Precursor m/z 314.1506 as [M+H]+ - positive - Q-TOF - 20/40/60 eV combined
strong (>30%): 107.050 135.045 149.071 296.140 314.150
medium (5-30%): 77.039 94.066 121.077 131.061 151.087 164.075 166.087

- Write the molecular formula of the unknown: C17H19N3O3
- Suggested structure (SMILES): CC(C)c1ncncc1C(=O)N(C)Cc1ccc(C(=O)O)cc1
